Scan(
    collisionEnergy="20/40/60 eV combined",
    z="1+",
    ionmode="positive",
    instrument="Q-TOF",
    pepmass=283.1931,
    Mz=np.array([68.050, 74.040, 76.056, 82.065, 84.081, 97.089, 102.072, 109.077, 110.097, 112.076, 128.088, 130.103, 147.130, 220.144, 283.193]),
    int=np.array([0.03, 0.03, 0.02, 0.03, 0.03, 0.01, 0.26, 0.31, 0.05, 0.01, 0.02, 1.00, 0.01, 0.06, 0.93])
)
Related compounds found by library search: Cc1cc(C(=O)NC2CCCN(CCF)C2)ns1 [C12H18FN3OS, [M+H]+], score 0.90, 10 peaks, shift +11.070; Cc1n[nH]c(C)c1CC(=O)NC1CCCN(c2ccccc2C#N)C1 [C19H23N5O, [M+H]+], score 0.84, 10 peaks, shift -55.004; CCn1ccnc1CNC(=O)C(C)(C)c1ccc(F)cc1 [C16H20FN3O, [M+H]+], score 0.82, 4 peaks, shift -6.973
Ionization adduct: [M+H]+
From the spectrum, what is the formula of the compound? C14H23FN4O
Diagnostic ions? 84.081 = tetrahydropyridinium (piperidine type)
Can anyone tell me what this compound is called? 2-(3,5-dimethyl-1H-pyrazol-4-yl)-N-[1-(2-fluoroethyl)piperidin-3-yl]acetamide
Best-matching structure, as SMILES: Cc1n[nH]c(C)c1CC(=O)NC1CCCN(CCF)C1
